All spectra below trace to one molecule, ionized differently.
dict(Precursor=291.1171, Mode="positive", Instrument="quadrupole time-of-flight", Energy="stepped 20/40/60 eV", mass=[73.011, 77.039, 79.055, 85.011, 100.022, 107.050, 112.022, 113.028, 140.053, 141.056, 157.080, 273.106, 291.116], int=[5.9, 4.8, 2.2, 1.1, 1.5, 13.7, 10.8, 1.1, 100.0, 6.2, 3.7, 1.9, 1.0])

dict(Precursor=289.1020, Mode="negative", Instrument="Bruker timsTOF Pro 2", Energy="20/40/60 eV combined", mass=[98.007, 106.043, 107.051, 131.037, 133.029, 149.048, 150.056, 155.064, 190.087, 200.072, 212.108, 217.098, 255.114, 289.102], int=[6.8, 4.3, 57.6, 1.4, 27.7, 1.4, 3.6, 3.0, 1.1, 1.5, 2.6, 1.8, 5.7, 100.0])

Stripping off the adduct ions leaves 290.1098 from 291.1171 as [M+H]+, 290.1093 from 289.1020 as [M-H]-.
{"formula": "C15H18N2O2S", "fragments": "from the [M-H]- precursor, 150.056 C8H8NO2-, 133.029 C8H5O2-, 107.051 C7H7O-, 106.043 C7H6O-, 98.007 C4H4NS-", "smiles": "CCC(NC(=O)Cc1ccccc1O)c1ncc(C)s1", "name": "2-(2-hydroxyphenyl)-N-[1-(5-methyl-1,3-thiazol-2-yl)propyl]acetamide"}
